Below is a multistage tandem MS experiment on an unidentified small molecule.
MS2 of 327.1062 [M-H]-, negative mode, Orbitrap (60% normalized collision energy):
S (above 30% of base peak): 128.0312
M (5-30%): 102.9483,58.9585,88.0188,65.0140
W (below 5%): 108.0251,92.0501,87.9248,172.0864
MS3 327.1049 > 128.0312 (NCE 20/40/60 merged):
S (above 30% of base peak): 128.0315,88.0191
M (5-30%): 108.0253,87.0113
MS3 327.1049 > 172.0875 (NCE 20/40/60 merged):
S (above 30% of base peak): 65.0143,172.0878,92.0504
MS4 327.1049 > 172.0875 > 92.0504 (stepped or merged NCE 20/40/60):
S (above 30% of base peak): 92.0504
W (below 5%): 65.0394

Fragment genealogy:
C17H13F2N4O- -(C11H9N3O)-> C6H4F2N-
C17H13F2N4O- -(C7H3F2NO)-> C10H10N3- -(C4H4N2)-> C6H6N-
Formula	C17H14F2N4O
Smiles	Cc1cc(NC(=O)Nc2ccc(F)c(F)c2)n(-c2ccccc2)n1
